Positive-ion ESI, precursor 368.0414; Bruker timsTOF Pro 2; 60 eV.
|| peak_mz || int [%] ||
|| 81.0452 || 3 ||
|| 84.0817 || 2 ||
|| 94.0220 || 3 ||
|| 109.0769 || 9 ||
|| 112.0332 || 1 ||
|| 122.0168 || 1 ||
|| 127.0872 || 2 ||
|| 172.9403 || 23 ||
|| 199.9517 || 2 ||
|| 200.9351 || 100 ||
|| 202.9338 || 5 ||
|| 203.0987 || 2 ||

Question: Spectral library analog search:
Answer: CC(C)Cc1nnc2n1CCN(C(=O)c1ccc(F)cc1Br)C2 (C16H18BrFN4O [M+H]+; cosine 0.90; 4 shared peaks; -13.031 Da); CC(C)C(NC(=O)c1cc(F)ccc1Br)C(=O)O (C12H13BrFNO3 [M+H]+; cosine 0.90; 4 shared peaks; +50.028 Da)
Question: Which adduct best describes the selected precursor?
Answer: [M+H]+
Question: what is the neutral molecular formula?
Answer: C15H15BrFN3O2
Question: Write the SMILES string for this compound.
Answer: CC(=O)N1CCCC(c2noc(-c3ccc(Br)cc3F)n2)C1
